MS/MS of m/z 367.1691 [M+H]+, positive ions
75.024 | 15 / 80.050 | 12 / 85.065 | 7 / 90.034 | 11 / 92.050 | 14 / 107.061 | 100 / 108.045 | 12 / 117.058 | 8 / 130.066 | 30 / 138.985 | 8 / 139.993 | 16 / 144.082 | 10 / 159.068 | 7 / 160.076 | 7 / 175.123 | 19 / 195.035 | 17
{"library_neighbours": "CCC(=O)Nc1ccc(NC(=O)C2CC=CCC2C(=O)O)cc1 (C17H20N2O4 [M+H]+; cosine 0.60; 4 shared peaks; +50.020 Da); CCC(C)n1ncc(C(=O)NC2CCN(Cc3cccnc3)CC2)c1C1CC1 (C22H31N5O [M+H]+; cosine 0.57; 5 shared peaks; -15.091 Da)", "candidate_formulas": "C18H26N2O4S (+1.4 ppm), C16H31O5PS (-3.2 ppm), C19H27FN2S2 (+5.1 ppm), C18H27ClN4S (-7.3 ppm); 77 CHNOPSFCl formulas within 10 ppm", "formula": "C18H26N2O4S", "precursor_ion": "C18H27N2O4S+", "rdbe": "7", "smiles": "COC1(CC(=O)Nc2ccc(S(=O)(=O)NC3CCCC3)cc2)CCC1", "instrument": "Bruker timsTOF Pro 2", "collision_energy": "60 eV", "ccs": "199.0"}
